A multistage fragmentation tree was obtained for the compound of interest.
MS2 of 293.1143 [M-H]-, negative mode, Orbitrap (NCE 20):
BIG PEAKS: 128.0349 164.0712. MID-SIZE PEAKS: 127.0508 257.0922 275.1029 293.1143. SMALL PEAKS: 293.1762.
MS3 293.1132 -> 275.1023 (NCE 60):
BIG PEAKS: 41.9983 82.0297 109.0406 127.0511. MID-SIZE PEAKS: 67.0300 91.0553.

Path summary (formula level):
C14H17N2O5- -(H2O)-> C14H15N2O4-
What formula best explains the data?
C14H18N2O5
Biosynthetic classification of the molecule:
Amino acids and Peptides > Small peptides > Dipeptides
Suggested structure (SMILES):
NC(CCC(=O)NC(Cc1ccccc1)C(=O)O)C(=O)O
Name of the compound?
H-gamma-glu-phe-oh
Identify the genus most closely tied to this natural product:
Allium
